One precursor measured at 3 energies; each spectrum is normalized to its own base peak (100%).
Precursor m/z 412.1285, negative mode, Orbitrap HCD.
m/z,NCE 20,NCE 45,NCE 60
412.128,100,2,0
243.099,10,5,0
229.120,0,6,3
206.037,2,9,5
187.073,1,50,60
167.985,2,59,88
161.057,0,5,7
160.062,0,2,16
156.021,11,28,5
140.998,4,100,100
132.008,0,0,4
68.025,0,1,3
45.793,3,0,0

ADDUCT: [M-H]-
FORMULA: C19H20ClN7O2
SMILES: COc1ccc(Cl)cc1NC(=O)C1CCCN(c2cc(-n3cncn3)ncn2)C1
